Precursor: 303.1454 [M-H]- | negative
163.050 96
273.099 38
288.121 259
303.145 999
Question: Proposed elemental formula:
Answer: C15H20N4O3
Question: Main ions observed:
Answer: 288.121 C14H16N4O3-, 273.099 C13H13N4O3-
Question: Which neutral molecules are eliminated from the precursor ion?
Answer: CH3 (a methyl radical) to 288.121
Question: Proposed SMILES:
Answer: COc1ccc(OC)c(Nc2nc(=O)c(C(C)(C)C)n[nH]2)c1
Question: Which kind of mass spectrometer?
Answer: Orbitrap ID-X
Question: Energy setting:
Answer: NCE 20
